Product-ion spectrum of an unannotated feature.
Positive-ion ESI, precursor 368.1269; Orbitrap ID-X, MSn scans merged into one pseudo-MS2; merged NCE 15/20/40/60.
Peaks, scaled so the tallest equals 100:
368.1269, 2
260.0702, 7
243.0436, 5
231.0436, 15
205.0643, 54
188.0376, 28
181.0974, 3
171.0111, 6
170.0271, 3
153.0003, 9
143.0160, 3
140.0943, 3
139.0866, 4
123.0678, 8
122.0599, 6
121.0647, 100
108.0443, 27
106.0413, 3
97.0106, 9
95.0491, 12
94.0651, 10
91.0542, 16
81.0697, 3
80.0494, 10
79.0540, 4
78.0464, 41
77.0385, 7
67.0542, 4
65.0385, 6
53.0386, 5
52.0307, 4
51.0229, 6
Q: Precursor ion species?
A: [M+H]+
Q: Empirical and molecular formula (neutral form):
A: C16H21N3O5S
Q: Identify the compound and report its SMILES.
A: COc1ccc(CNC(=O)N2CC3(C2)C(C(N)=O)CCS3(=O)=O)cc1
Q: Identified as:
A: N2-[(4-methoxyphenyl)methyl]-5,5-dioxo-5lambda6-thia-2-azaspiro[3.4]octane-2,8-dicarboxamide
